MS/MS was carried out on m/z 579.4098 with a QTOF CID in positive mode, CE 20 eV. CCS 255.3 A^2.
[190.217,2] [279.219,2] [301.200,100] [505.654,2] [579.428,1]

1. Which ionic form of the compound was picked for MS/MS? [2M+Na]+
2. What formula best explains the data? C15H26N4O
3. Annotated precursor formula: C30H52N8NaO2+
4. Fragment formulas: 301.200 C15H26N4NaO+
